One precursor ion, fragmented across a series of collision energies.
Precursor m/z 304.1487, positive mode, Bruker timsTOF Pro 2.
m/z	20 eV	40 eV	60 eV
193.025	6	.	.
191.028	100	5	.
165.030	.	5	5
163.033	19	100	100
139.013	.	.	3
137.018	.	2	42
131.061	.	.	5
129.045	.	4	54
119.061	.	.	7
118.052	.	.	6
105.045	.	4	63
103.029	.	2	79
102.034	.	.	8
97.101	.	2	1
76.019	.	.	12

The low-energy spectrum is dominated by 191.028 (C9H7N2OS+), the high-energy spectrum by 163.033 (C8H7N2S+).
adduct: [M+H]+
fragments: 191.028 C9H7N2OS+; 163.033 C8H7N2S+; 137.018 C6H5N2S+; 105.045 C6H5N2+; 103.029 C6H3N2+; 76.019 C5H2N+
formula: C16H21N3OS
smiles: CC(Sc1cc(C#N)ccn1)C(=O)NC1CCCCC1C
name: 2-[(4-cyanopyridin-2-yl)sulfanyl]-N-(2-methylcyclohexyl)propanamide
